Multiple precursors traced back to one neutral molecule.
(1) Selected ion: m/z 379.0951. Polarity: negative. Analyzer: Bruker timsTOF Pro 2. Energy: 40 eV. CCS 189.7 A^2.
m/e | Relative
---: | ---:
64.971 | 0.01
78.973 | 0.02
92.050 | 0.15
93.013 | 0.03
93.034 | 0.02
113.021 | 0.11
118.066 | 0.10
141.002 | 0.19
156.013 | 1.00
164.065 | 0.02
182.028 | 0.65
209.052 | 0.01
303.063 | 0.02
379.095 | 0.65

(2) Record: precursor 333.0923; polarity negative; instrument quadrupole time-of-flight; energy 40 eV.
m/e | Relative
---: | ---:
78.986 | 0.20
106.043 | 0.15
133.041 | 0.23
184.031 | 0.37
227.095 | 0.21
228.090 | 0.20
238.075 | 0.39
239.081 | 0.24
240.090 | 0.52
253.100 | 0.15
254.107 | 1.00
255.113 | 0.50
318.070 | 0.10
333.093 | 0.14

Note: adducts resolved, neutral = 334.0969 from 379.0951 as [M+HCOO]-, 334.0996 from 333.0923 as [M-H]-.
FORMULA: C16H18N2O4S
FRAGMENTS: from the [M-H]- precursor, 255.113 C15H15N2O2-, 254.107 C15H14N2O2-, 240.090 C14H12N2O2-, 238.075 C14H10N2O2-, 184.031 C7H8N2O2S-
SMILES: COc1cc(C(=O)Nc2ccc(NS(C)(=O)=O)cc2)ccc1C
NAME: N-(4-methanesulfonamidophenyl)-3-methoxy-4-methylbenzamide
